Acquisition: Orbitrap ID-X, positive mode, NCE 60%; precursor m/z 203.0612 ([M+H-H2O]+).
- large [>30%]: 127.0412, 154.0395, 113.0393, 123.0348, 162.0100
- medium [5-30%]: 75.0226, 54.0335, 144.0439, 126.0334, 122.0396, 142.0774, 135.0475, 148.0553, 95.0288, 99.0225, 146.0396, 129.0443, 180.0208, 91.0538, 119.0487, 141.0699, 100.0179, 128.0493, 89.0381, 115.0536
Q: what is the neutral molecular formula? C11H9FN2O2
Which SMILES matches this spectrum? Cc1cn(-c2ccc(F)cc2)nc1C(=O)O
